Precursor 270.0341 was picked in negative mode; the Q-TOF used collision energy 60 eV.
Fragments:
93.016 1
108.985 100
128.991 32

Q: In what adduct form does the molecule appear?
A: [M-H]-
Q: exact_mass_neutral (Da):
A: 271.0411
Q: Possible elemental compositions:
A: C12H11ClFNO3 (+0.8 ppm), C13H6F5N (-2.4 ppm), C10H10FN3O3S (-4.8 ppm), C12H14ClNO2S (-7.4 ppm); 33 CHNOPSFCl formulas within 10 ppm
Q: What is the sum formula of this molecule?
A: C12H11ClFNO3
Q: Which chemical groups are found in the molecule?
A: carboxylic acid, amide, benzene ring, pyrrolidine, aryl fluoride, aryl chloride
Q: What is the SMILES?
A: O=C(O)C1CCN(C(=O)c2ccc(Cl)cc2F)C1
Q: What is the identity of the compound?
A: 1-(4-chloro-2-fluorobenzoyl)pyrrolidine-3-carboxylic acid
